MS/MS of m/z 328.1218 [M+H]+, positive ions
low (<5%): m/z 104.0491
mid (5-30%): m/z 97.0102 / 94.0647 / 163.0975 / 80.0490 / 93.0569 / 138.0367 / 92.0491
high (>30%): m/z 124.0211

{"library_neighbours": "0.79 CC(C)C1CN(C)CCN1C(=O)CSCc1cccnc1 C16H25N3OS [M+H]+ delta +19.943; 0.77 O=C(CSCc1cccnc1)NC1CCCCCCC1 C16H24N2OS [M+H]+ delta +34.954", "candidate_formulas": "C11H17F4N5S (+1.4 ppm), C15H21NO5S (+1.5 ppm), C12H22FNO6S (-2.0 ppm), C13H23F2NO2S2 (+2.1 ppm), C16H17N5OS (-2.6 ppm); 25 CHNOPSFCl formulas within 5 ppm", "formula": "C16H17N5OS", "smiles": "CC(C)c1nnc2ccc(SCC(=O)Nc3ccccc3)nn12", "instrument": "Orbitrap ID-X", "collision_energy": "NCE 60"}
